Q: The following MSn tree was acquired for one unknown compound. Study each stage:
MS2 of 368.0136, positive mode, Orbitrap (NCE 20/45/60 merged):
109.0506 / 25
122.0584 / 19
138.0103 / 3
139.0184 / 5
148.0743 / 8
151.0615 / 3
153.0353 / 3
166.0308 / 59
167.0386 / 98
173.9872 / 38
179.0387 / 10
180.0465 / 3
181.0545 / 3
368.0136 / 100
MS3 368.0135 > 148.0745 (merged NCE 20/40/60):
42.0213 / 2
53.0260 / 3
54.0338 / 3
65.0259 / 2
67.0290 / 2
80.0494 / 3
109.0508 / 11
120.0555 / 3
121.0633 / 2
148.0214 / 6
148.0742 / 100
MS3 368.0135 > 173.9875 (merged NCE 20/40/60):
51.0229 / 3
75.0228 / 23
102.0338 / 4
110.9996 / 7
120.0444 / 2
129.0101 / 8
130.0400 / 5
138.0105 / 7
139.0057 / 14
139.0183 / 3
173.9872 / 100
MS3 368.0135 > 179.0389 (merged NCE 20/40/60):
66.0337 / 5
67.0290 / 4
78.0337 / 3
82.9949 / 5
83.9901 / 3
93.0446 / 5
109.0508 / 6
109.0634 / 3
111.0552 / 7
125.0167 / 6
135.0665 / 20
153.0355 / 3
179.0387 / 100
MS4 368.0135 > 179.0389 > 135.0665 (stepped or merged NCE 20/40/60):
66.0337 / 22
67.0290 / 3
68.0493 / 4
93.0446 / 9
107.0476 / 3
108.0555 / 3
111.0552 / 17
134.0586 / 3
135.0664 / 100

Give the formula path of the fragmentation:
C14H12Cl2N5OS+ -(C7H6N4OS)-> C7H6Cl2N+
C14H12Cl2N5OS+ -(C7H5Cl2NO)-> C7H7N4S+ -(CS)-> C6H7N4+
1. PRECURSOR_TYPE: [M+H]+
2. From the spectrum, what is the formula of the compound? C14H11Cl2N5OS
3. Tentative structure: Cc1cc(SCC(=O)Nc2c(Cl)cccc2Cl)n2cnnc2n1
